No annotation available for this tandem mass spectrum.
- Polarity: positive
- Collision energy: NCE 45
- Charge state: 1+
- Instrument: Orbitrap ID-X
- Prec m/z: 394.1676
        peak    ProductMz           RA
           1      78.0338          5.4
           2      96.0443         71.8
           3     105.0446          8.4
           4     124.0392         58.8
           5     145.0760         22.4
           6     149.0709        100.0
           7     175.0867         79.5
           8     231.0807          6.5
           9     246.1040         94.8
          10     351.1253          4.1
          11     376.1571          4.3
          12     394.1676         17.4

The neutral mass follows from [M+H]+ as 394.1676 - 1.0073 = 393.1603 Da.
Elemental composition C21H20FN5O2 (+0.6 ppm, RDBE 14), picked from 53 formulas within 5 ppm.
Major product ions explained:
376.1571 C21H19FN5O+, loss of water (H2O)
351.1253 C19H16FN4O2+, loss of C2H5N
246.1040 C13H13FN3O+, loss of C8H8N2O
175.0867 C10H11N2O+, loss of C11H10FN3O
149.0709 C8H9N2O+, loss of C13H12FN3O
145.0760 C9H9N2+, loss of C12H12FN3O2
105.0446 C6H5N2+, loss of C15H16FN3O2
96.0443 C5H6NO+, loss of C16H15FN4O
78.0338 C5H4N+, loss of C16H17FN4O2
Substructure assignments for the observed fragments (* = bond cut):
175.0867 *CCN(CC*)C(=O)c1ccccn1
78.0338 *c1ccccn1
With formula C21H20FN5O2, the structure that explains the spectrum is C(=O)(c1ccccn1)N1CCN(c2ncnc(-c3ccc(OC)cc3)c2F)CC1.
Other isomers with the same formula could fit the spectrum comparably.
